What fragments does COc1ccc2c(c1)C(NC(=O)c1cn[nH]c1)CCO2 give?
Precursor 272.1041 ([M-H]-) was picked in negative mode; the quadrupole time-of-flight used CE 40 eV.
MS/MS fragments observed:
67.030 4 C3H3N2-
108.022 2 C4H2N3O-
110.036 3 C4H4N3O-
133.016 3
134.025 17
135.032 100
150.056 16 C8H8NO2-
163.063 5 C9H9NO2-
CCS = 169.1
